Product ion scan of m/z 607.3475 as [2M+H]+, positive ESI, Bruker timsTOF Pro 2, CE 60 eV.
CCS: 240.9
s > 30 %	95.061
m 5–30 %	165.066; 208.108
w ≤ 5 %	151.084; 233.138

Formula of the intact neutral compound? C15H21N5O2. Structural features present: amide, pyrazole. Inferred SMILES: CCN(Cc1cnn(C)c1)C(=O)c1nn2c(c1C)OCCC2.
